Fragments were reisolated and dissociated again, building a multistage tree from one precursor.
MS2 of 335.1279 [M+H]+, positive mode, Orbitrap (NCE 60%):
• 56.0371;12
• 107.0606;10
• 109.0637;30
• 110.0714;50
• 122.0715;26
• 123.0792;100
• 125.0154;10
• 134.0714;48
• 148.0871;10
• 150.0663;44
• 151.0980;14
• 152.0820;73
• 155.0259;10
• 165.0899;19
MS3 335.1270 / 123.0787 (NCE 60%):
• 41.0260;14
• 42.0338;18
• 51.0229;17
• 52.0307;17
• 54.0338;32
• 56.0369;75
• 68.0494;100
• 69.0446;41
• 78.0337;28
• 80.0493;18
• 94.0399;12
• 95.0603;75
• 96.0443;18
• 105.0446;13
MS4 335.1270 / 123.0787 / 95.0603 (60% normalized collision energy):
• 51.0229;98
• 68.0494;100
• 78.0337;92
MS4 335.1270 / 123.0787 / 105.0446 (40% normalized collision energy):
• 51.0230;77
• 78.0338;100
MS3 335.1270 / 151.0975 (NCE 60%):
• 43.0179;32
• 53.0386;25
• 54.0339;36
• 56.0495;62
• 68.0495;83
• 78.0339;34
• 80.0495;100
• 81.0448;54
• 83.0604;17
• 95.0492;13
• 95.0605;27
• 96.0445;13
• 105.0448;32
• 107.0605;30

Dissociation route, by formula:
C16H20ClN4O2+, minus C10H11ClNO2 gives C6H9N3+, minus CH2N gives C5H7N2+
C16H20ClN4O2+, minus C10H11ClNO2 gives C6H9N3+, minus H4N gives C6H5N2+
C16H20ClN4O2+, minus C9H9ClO2 gives C7H11N4+
formula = C16H19ClN4O2
smiles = Cc1cc(Cl)ccc1OCC(=O)Nc1cn[nH]c1C1CCNC1
